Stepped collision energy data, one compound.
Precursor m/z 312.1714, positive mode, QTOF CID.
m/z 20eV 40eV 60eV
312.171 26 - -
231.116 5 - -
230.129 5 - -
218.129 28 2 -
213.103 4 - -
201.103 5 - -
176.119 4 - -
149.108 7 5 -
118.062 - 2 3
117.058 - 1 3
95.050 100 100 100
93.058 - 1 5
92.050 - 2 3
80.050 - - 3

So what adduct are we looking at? [M+H]+
Major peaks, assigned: 218.129 C12H16N3O+; 95.050 C6H7O+
Formula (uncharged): C18H21N3O2
Canonical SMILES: Cc1ccc(CNC2CC(=O)N(C3CC3)C2c2cccnc2)o1
